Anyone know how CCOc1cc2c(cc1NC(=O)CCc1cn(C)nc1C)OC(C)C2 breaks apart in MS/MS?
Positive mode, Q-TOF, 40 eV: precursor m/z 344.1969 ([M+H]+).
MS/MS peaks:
109.076 100
165.079 76
151.087 24
164.071 10
149.060 8
97.076 6
194.118 6
148.076 4
